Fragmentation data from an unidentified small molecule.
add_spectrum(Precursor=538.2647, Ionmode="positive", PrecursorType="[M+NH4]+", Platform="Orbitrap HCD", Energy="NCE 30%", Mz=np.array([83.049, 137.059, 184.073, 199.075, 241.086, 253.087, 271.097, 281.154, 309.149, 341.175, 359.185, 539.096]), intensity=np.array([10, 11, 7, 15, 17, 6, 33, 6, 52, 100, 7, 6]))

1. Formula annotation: C27H36O10
2. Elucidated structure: COc1c2cc(c(OC3OC(CO)C(O)C(O)C3O)c1OC)CCCCC(O)CCc1ccc(O)c-2c1
3. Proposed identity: Myricanol-15-glucoside
4. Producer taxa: Morella rubra, Morella nana and 1 more
